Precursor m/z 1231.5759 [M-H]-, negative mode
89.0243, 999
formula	C59H92O27
class	Prenol lipids / Terpene glycosides
groups	carboxylic acid; ester; alcohol; glycoside
smiles	CC=C(C)C(=O)OC1C(OC(C)=O)C2(CO)C(CC1(C)C)C1=CCC3C4(C)CCC(OC5OC(C(=O)O)C(O)C(OC6OCC(O)C(OC7OCC(O)C(O)C7O)C6O)C5OC5OC(CO)C(O)C(O)C5O)C(C)(C)C4CCC3(C)C1(C)C(O)C2O
instrument	Orbitrap ID-X
collision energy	NCE 20%
